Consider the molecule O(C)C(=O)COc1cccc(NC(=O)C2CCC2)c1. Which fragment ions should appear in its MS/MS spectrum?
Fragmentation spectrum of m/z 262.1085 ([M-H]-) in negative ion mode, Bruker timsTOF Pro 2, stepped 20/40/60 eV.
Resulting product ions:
134.0251(999) (C7H4NO2-)
160.0406(56) (C9H6NO2-)
189.0791(361) (C11H11NO2-)
230.0828(43) (C13H12NO3-)
262.1088(457) (C14H16NO4-)
